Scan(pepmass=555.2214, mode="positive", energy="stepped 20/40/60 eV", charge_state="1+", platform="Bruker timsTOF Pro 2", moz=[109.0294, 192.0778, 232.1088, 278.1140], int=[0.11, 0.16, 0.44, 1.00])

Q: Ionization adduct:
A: [2M+H]+
Q: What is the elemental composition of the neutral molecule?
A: C13H15N3O4
Q: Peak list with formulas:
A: 278.1140 C13H16N3O4+, 232.1088 C12H14N3O2+, 192.0778 C9H10N3O2+, 109.0294 C6H5O2+
Q: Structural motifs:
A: carboxylic acid; amide; furan; pyrazole
Q: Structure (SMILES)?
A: Cc1cc(C(=O)Nc2cnn(C(C)(C)C(=O)O)c2)co1
